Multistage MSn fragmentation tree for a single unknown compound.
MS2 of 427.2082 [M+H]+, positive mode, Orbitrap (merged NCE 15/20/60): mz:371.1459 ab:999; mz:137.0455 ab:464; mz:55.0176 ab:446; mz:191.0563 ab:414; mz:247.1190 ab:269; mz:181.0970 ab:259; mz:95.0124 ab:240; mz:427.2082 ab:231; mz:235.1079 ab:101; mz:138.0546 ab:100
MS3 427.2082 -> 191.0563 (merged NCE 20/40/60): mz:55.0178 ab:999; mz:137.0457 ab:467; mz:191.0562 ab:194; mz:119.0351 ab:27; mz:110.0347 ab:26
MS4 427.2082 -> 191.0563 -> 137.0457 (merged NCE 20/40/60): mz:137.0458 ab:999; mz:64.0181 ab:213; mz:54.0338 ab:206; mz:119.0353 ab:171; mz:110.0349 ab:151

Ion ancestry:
C21H27N6O4+ -(C13H20N2O2)-> C8H7N4O2+ -(C3H2O)-> C5H5N4O+
Question: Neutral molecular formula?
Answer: C21H26N6O4
Question: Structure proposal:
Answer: CC(C)(C)n1ncc2c(=O)n(CCC(=O)N3CCN(C(=O)c4ccco4)CC3)cnc21
